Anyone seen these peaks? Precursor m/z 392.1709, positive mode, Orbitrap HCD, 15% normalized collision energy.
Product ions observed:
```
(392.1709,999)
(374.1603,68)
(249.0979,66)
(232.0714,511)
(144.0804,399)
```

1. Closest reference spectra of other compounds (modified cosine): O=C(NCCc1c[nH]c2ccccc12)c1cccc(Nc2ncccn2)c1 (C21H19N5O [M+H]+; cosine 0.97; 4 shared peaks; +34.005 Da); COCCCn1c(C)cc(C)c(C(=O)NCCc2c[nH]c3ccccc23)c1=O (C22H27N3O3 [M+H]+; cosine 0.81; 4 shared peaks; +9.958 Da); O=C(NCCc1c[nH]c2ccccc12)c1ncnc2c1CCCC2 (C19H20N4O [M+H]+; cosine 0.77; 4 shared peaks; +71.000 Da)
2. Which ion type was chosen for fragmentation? [M+H]+
3. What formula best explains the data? C21H21N5O3
4. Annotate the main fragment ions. 374.1603 C21H20N5O2+, 249.0979 C11H13N4O3+, 232.0714 C11H10N3O3+, 144.0804 C10H10N+
5. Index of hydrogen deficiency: 14
6. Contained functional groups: amide; benzene ring; pyridine; indole; pyrimidine
7. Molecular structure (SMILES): Cc1cc(C(=O)NCCc2c[nH]c3ccccc23)c2c(=O)n(C)c(=O)n(C)c2n1
8. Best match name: N-[2-(1H-INDOL-3-YL)ETHYL]-1,3,7-TRIMETHYL-2,4-DIOXO-1H,2H,3H,4H-PYRIDO[2,3-D]PYRIMIDINE-5-CARBOXAMIDE
